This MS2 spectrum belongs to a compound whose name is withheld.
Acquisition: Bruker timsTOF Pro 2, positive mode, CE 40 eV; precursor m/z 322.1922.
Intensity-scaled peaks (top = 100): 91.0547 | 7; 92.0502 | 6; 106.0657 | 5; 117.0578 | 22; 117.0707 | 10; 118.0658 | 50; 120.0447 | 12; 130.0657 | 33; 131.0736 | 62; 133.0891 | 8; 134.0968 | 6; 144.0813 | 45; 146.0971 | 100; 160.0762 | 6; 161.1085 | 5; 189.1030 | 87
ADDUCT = [M+H]+
NEUTRAL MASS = 321.1841
PRECURSOR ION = C20H24N3O+
DIAGNOSTIC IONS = 91.0547 = benzyl/tropylium
FORMULA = C20H23N3O
NAME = N-(2-phenylcyclopropyl)-3-[(pyridin-4-yl)methyl]pyrrolidine-1-carboxamide
SMILES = O=C(NC1CC1c1ccccc1)N1CCC(Cc2ccncc2)C1
